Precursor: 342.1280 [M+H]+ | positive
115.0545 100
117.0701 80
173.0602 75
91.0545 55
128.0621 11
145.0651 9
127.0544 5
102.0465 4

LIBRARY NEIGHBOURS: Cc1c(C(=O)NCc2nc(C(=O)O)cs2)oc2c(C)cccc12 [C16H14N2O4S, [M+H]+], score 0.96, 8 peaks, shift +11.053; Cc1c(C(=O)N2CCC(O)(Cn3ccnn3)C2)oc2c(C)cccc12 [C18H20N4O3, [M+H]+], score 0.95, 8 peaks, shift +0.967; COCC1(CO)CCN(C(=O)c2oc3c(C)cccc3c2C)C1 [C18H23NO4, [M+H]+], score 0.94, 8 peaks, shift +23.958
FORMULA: C18H19N3O2S
FRAGMENTS: 173.0602 C11H9O2+, 145.0651 C10H9O+, 128.0621 C10H8+, 117.0701 C9H9+, 115.0545 C9H7+
SMILES: Cc1c(C(=O)N2CCN(c3nccs3)CC2)oc2c(C)cccc12
INSTRUMENT: Bruker timsTOF Pro 2
COLLISION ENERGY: 60 eV
CCS: 184.4
